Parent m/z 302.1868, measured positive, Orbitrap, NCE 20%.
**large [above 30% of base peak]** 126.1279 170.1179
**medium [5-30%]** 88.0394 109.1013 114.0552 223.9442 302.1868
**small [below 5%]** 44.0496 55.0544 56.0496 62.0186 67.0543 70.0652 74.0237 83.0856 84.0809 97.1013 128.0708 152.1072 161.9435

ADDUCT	[M+H]+
FRAGMENTS	126.1279 C8H16N+; 109.1013 C8H13+; 97.1013 C7H13+; 84.0809 C5H10N+; 56.0496 C3H6N+
FORMULA	C17H23N3O2
SMILES	CCC1(CO)CCN(c2nc(-c3ccc(C)cc3)no2)CC1
